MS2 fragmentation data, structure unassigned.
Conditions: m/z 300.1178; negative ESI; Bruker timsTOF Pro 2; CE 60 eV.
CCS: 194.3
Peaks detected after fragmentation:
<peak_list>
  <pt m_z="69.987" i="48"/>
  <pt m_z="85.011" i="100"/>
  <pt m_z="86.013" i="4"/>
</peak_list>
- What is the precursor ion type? [M-H]-
- Neutral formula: C16H19N3OS
- Can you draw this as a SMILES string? CCc1nnsc1C(=O)NCC1CCCc2ccccc21
